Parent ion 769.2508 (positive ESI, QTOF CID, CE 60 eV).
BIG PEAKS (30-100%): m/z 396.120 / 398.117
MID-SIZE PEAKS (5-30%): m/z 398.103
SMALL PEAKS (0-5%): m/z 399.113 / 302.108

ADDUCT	[2M+Na]+
FORMULA	C18H20ClN5O2
GROUPS	amide, benzene ring, piperazine, pyrimidine, aryl chloride
SMILES	CC(NC(=O)c1ccccc1Cl)C(=O)N1CCN(c2ncccn2)CC1
NAME	2-chloro-N-{1-oxo-1-[4-(pyrimidin-2-yl)piperazin-1-yl]propan-2-yl}benzamide
